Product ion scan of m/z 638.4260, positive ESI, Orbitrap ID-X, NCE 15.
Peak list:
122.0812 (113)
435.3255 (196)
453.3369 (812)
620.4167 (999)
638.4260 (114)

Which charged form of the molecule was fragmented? [M+NH4]+. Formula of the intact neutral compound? C35H56O9. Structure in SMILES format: C1CC2C(C)(C)C(OC3OCC(O)C(O)C3O)CCC23CC32CCC3(C)C4C(C)CC5OC4(OC5C(C)(C)O)C(O)C3(C)C12. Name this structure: Cimigenol 3-O-beta-D-xylopyranoside.
